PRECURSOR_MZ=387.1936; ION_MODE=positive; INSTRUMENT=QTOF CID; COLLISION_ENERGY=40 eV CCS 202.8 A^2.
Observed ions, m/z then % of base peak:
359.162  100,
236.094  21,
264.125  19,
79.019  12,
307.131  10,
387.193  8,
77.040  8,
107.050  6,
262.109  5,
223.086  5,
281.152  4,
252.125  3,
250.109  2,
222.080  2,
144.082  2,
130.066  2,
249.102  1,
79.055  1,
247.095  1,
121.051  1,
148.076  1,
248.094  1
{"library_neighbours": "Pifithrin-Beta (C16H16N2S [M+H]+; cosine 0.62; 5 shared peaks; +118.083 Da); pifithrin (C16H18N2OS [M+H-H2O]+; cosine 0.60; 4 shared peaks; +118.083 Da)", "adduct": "[M+H]+", "formula": "C22H22N6O", "fragments": "359.162 C20H19N6O+; 307.131 C16H15N6O+; 264.125 C15H14N5+; 236.094 C13H10N5+; 79.019 C5H3O+", "smiles": "O=C(C#CC1CCC1)NCCC1CN(c2ncnc3[nH]ncc23)c2ccccc21"}
